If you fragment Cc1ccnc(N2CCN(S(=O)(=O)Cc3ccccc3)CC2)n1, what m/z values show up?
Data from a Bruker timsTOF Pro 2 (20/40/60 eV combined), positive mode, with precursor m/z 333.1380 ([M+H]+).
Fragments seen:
strong (>30%): 91.0550
medium (5-30%): 333.1387 177.1140 269.1768 136.0875 110.0719
CCS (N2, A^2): 172.4
